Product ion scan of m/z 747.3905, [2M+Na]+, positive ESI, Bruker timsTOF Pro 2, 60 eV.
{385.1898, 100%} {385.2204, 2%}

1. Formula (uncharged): C20H27FN2O3
2. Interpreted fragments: 385.1898 C20H27FN2NaO3+
